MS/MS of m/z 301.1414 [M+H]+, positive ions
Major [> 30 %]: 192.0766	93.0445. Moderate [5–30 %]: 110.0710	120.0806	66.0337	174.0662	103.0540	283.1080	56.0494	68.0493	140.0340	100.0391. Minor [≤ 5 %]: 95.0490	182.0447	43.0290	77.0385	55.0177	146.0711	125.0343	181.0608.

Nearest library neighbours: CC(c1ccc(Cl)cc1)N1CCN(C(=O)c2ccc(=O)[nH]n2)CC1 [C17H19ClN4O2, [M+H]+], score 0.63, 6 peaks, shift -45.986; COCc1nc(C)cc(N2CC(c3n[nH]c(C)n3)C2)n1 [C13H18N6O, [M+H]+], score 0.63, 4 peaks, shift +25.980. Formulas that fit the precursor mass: C16H19F3O2 (+1.4 ppm), C14H16N6O2 (+2.2 ppm), C19H21FS (-2.3 ppm); 16 CHNOPSFCl formulas within 5 ppm. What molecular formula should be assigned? C14H16N6O2. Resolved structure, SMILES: c1c[nH]c(C=NNC(=O)CCC(=O)NN=Cc2ccc[nH]2)c1. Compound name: N'1,N'4-bis(1H-pyrrol-2-ylmethylene)succinohydrazide. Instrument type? Orbitrap ID-X, MSn scans merged into one pseudo-MS2. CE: NCE 15/20/40/60 merged.
